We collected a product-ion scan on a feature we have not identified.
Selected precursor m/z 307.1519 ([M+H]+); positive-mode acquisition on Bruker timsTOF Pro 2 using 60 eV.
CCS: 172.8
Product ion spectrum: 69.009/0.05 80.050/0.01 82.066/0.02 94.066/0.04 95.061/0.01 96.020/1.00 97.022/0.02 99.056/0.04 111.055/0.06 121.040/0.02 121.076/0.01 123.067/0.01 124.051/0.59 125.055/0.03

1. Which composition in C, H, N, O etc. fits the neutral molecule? C13H18N6O3
2. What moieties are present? amide; pyrazole
3. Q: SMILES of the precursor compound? CCn1ncc(C(=O)NC2COCC2Oc2cnn(C)c2)n1
